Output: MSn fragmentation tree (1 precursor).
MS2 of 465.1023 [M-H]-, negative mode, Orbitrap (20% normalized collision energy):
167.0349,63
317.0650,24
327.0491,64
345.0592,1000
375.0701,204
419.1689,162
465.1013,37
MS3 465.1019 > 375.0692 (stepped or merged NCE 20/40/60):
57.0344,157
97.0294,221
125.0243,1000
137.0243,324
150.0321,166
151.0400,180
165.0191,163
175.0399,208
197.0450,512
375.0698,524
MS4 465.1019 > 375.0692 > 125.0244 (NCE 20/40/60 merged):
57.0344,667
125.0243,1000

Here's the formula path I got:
C21H21O12- -(C3H6O3)-> C18H15O9- -(C12H10O6)-> C6H5O3-
Molecular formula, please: C21H22O12. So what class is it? Flavonoid glycosides. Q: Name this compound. Ulmoside A. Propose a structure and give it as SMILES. c1cc(O)c(O)cc1C1Oc2cc(O)c(C3OC(CO)C(O)C(O)C3O)c(O)c2C(=O)C1O.
